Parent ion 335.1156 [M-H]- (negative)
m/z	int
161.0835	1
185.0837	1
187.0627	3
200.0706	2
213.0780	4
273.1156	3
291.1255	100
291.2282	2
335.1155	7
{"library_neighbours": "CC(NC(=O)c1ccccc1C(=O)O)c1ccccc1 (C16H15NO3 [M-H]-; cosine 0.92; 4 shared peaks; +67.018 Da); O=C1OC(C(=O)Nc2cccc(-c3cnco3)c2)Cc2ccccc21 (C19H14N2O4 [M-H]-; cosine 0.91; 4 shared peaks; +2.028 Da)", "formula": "C18H16N4O3", "neutral_losses": "CO2 (carbon dioxide) to 291.1255", "name": "N-{1,3-dimethyl-1H-pyrazolo[3,4-b]pyridin-5-yl}-1-oxo-3,4-dihydro-1H-2-benzopyran-3-carboxamide", "smiles": "Cc1nn(C)c2ncc(NC(=O)C3Cc4ccccc4C(=O)O3)cc12", "instrument": "Bruker timsTOF Pro 2", "collision_energy": "20 eV", "ccs": "183.4"}
